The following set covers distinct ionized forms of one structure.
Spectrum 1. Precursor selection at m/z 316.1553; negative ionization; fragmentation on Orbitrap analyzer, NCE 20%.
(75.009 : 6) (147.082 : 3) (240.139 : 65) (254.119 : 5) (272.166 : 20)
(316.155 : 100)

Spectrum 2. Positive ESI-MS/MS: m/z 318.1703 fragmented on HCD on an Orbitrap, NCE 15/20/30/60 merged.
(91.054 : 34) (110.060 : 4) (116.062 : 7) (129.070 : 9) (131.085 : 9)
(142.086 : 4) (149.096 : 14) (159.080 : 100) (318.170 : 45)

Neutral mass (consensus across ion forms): 317.1626 from 316.1553 as [M-H]-; 317.1630 from 318.1703 as [M+H]+
Formula: C18H23NO4
Fragments: from the [M-H]- precursor, 272.166 C17H22NO2-; 254.119 C16H16NO2-; 240.139 C16H18NO-
Smiles: COCC1(C(=O)O)CCN(C(=O)c2ccc3c(c2)CCCC3)C1
